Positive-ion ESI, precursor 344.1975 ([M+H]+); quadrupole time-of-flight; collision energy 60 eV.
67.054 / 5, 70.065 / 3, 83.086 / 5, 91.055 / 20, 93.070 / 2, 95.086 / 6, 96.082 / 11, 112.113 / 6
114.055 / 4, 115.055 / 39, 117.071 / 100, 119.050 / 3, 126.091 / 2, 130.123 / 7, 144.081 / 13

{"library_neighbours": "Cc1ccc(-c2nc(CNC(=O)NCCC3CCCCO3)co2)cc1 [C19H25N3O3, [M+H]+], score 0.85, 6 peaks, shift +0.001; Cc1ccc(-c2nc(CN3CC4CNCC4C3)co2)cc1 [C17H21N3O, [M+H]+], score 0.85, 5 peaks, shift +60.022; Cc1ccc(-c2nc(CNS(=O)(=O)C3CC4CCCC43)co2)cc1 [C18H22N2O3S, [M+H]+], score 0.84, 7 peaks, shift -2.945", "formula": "C19H25N3O3", "groups": "alcohol, urea, benzene ring, piperidine", "smiles": "N1(C(=O)NCc2coc(-c3ccc(C)cc3)n2)CCC(C)(CO)CC1"}
